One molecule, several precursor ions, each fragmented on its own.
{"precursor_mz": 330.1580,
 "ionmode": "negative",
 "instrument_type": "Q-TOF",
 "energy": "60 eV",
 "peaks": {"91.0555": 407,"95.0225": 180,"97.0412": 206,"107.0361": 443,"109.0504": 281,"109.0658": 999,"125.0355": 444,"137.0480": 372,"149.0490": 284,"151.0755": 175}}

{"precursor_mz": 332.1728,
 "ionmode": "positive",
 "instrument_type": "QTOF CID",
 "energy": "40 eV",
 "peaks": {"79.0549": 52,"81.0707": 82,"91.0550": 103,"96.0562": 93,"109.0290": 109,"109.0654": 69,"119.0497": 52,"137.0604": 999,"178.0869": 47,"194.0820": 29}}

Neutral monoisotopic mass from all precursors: 331.1653 from 330.1580 as [M-H]-, 331.1655 from 332.1728 as [M+H]+.
Which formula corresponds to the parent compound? C16H21N5O3
Assign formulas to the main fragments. from the [M+H]+ precursor, 137.0604 C8H9O2+; 109.0290 C6H5O2+; 96.0562 C4H6N3+; 91.0550 C7H7+; 81.0707 C6H9+
Annotation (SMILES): CCCc1occc1C(=O)N1Cc2nnc(C)n2CC1C(=O)NC
